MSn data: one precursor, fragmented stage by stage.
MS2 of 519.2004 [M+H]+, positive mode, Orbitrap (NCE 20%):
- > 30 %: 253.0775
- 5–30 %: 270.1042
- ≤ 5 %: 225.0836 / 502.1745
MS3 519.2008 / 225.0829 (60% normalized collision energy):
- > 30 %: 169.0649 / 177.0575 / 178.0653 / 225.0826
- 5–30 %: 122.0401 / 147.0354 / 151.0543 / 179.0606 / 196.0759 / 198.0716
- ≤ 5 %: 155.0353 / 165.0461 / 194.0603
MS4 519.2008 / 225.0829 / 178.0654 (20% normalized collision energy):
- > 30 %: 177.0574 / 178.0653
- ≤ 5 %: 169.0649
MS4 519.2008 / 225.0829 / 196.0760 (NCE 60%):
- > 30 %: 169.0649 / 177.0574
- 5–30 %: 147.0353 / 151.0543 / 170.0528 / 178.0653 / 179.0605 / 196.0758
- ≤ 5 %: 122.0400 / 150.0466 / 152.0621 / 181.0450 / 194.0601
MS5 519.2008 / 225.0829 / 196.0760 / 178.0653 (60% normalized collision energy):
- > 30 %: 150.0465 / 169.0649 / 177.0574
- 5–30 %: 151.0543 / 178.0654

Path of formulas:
C26H27F4N4O3+, minus C15H16F2N2O2 gives C11H11F2N2O+, minus CH2FN gives C10H9FNO+
1. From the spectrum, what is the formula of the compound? C26H26F4N4O3
2. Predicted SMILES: NC(=O)C(CC1CC1)C(CCC(F)(F)F)C(=O)NC1N=C(c2ccccc2)c2cccc(F)c2NC1=O
